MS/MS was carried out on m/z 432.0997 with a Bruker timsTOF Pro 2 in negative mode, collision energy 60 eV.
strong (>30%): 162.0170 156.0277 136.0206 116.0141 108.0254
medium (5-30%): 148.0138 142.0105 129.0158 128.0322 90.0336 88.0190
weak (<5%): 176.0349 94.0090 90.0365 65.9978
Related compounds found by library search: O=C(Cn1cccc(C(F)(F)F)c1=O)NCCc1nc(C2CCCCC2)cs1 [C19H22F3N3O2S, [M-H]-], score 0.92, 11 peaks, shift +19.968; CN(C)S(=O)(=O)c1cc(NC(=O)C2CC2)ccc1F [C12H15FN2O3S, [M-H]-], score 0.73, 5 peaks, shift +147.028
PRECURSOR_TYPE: [M-H]-
Monoisotopic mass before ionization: 433.1072
Formula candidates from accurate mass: C21H18F3N3O2S (-0.5 ppm), C22H22F2NO2PS (-1.7 ppm), C18H16F5N3O4 (+2.0 ppm), C12H17F5N7O3P (+4.4 ppm), C14H21ClN7O5P (+9.1 ppm); 253 CHNOPSFCl formulas within 10 ppm
Provide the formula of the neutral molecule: C21H18F3N3O2S
What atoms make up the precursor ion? C21H17F3N3O2S-
Major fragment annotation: 162.0170 C6H3F3NO-, 142.0105 C6H2F2NO-, 136.0206 C7H3FNO-, 116.0141 C7H2NO-, 88.0190 C6H2N-
If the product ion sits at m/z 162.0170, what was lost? C15H14N2OS
Can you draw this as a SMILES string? O=C(Cn1cccc(C(F)(F)F)c1=O)NC1CCCc2nc(-c3ccccc3)sc21
